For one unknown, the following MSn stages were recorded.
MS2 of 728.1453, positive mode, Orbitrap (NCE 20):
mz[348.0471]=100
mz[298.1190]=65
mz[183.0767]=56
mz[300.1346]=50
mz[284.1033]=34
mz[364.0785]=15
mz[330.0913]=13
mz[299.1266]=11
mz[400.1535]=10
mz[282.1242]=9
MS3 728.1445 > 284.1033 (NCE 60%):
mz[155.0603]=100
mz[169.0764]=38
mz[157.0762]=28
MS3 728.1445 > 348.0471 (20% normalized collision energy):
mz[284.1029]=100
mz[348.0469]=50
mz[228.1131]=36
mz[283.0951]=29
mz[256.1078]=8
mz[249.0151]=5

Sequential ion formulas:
C31H34N7O6S4+ -(C16H20N4O3S2)-> C15H14N3O3S2+
ADDUCT	[M+NH4]+
FORMULA	C31H30N6O6S4
SMILES	S1SC2(Cc3cn(C45CC67SSC(CO)(C(=O)N6C4Nc4ccccc45)N(C)C7=O)c4ccccc34)C(=O)N(C)C1(CO)C(=O)N2C
NAME	Chetomin
